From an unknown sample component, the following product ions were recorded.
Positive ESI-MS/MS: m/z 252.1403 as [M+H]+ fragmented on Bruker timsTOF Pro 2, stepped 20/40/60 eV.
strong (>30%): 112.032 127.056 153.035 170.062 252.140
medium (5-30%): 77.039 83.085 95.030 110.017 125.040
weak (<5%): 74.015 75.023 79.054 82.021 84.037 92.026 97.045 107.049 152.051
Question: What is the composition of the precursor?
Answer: C14H19FNO2+
Question: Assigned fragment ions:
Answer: 170.062 C8H9FNO2+; 153.035 C8H6FO2+; 127.056 C7H8FO+; 125.040 C7H6FO+; 112.032 C6H5FO+; 110.017 C6H3FO+; 95.030 C6H4F+; 77.039 C6H5+
Question: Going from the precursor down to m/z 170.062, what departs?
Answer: C6H10
Question: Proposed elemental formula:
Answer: C14H18FNO2
Question: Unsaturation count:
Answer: 6
Question: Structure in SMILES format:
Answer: COc1ccc(C(=O)NC2CCCCC2)cc1F
